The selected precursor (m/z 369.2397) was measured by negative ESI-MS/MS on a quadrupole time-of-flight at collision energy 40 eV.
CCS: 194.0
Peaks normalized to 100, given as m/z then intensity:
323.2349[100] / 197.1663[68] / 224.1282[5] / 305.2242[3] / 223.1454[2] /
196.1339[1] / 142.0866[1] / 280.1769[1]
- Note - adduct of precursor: [M+HCOO]-
- Monoisotopic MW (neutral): 324.2413
- formula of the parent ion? C19H33N2O5-
- Identify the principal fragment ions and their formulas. 323.2349 C18H31N2O3-; 305.2242 C18H29N2O2-; 224.1282 C12H18NO3-; 197.1663 C11H21N2O-
- What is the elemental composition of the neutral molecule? C18H32N2O3
- Please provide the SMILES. CC(C)C(NC(=O)C1CCC(O)CC1)C(=O)NC1CCCCC1
